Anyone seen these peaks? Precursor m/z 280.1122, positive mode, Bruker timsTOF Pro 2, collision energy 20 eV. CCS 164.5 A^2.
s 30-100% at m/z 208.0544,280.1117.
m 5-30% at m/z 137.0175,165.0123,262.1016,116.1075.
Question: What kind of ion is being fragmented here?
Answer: [M+H]+
Question: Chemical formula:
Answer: C13H17N3O2S
Question: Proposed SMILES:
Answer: CC1(C)COCCN1C(=O)Cc1cn2ccsc2n1
